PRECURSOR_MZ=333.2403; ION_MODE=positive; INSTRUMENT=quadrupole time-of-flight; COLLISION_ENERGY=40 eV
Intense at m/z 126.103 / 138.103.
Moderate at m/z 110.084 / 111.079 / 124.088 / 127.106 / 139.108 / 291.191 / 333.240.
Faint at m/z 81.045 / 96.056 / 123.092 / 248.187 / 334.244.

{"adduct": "[M+H]+", "neutral_losses": "C3H6 (propene) to 291.191", "formula": "C17H28N6O", "groups": "secondary amine; aniline nitrogen; imidazole; pyrazole", "smiles": "CC(C)n1cc(C2OCCC2NCc2cnc(N(C)C)n2C)cn1"}
